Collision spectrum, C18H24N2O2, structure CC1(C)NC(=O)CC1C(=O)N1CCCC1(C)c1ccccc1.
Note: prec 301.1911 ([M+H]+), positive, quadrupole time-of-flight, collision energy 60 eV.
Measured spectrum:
(91.0543, 100)
(117.0701, 77)
(115.0544, 61)
(105.0700, 53)
(130.0774, 43)
(129.0694, 29)
(128.0612, 22)
(145.1017, 17)
(103.0536, 16)
(77.0383, 10)
(143.0860, 10)
(79.0537, 5)
(127.0552, 5)
(155.0863, 3)
(183.1044, 3)
(141.0702, 3)
(146.0953, 2)
